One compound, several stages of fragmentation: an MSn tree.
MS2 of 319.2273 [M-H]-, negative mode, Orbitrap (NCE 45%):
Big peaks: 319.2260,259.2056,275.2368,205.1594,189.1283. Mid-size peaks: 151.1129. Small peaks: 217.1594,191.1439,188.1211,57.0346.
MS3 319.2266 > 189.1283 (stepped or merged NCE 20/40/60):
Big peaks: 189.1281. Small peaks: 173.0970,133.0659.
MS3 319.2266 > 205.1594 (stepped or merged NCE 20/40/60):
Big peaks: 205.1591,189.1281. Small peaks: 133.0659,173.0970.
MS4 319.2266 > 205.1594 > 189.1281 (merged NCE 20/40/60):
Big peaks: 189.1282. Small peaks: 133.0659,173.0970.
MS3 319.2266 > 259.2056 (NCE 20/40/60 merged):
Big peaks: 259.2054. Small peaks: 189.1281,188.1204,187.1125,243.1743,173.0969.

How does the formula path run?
C20H31O3- -(C7H14O2)-> C13H17O-
C20H31O3- -(C6H10O2)-> C14H21O- -(CH4)-> C13H17O-
C20H31O3- -(C2H4O2)-> C18H27O-
FORMULA	C20H32O3
NAME	6-Oxocativic acid
SMILES	CC1=CC(=O)C2C(C)(C)CCCC2(C)C1CCC(C)CC(=O)O
